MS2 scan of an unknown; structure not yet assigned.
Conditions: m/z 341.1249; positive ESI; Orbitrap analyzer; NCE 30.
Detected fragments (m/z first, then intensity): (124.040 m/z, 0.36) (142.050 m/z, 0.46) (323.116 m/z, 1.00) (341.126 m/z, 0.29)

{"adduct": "[M+H]+", "formula": "C17H16N4O4", "smiles": "c1cc(NC(=O)c2c(C)noc2C)cc(-n2ncc(C(=O)O)c2C)c1"}
